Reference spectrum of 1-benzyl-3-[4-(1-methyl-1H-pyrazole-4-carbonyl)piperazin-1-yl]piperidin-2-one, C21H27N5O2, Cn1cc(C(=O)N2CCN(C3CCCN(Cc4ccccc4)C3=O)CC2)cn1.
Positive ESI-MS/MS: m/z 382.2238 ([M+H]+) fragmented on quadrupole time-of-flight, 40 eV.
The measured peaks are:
tall, 30-100%: 109.0399
medium, 5-30%: 247.1561, 178.0983, 160.1128, 152.0826, 91.0543
short, 0-5%: 339.1824, 272.1760, 162.1283, 84.0682
CCS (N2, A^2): 200.5
